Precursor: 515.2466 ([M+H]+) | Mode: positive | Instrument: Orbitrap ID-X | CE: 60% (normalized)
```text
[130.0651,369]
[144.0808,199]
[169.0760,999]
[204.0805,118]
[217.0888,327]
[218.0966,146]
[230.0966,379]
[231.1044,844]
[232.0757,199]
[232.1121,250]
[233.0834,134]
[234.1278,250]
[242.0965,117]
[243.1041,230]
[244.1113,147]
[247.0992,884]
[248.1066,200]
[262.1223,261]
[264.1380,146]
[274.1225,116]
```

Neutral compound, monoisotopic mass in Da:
514.2380
Formula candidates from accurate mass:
C17H39ClN10O2S2 (+1.1 ppm), C23H36F5N2O3P (+1.9 ppm), C30H31FN4O3 (+2.5 ppm); 140 CHNOPSFCl formulas within 5 ppm
Provide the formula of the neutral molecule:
C30H31FN4O3
Fragment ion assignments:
262.1223 C18H16NO+, 232.1121 C17H14N+, 230.0966 C17H12N+, 169.0760 C11H9N2+, 130.0651 C9H8N+
What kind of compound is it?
Alkaloids and derivatives > Harmala alkaloids
Which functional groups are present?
carboxylic acid, methoxy, secondary amine, tertiary amine, aniline nitrogen, benzene ring, indole
SMILES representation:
N1(c2ccccc2F)CCN(Cc2cc(C3NC(C(=O)O)Cc4c3[nH]c3ccccc43)ccc2OC)CC1
What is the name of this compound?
trans-Ned 19
